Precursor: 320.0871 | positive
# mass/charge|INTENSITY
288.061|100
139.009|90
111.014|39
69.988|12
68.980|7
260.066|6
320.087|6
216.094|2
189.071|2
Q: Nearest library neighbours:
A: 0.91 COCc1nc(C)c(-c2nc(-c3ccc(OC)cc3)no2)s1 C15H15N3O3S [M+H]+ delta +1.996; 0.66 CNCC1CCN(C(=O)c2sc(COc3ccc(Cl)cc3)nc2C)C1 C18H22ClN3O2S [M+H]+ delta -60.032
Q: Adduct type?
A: [M+H]+
Q: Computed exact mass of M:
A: 319.0791
Q: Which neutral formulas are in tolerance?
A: C11H17ClF3NO4 (0.0 ppm), C15H14FN3O2S (+2.3 ppm), C15H17N3OS2 (-4.6 ppm); 67 CHNOPSFCl formulas within 10 ppm
Q: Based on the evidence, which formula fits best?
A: C15H14FN3O2S
Q: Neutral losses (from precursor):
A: CH4O (methanol) to 288.061
Q: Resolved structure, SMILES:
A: COCc1nc(C)c(-c2nc(-c3ccc(F)c(C)c3)no2)s1
Q: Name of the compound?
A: 3-(4-fluoro-3-methylphenyl)-5-[2-(methoxymethyl)-4-methyl-1,3-thiazol-5-yl]-1,2,4-oxadiazole
Q: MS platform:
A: Bruker timsTOF Pro 2
Q: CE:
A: 20/40/60 eV combined
Q: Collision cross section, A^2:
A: 178.8
